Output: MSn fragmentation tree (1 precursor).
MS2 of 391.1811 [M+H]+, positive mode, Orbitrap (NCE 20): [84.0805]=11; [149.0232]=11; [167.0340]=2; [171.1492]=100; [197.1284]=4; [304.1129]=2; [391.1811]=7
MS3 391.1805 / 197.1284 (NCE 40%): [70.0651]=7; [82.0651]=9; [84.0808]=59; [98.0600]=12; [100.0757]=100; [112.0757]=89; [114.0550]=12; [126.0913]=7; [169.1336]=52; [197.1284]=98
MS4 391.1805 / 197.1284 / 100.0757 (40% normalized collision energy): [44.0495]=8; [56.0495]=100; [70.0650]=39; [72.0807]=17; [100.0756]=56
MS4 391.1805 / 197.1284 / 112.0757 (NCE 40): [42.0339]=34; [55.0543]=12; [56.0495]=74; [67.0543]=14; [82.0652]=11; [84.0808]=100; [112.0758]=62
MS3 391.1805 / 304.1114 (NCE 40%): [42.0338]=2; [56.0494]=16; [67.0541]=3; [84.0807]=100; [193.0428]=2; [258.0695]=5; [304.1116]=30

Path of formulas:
C19H27N4O3S+, minus C9H10N2OS gives C10H17N2O2+, minus C5H7NO gives C5H10NO+
C19H27N4O3S+, minus C9H10N2OS gives C10H17N2O2+, minus C4H7NO gives C6H10NO+
C19H27N4O3S+, minus C4H9NO gives C15H18N3O2S+
Formula: C19H26N4O3S
Smiles: COc1cc2nc(C)sc2cc1NC(=O)N1CCCC1CN1CCOCC1
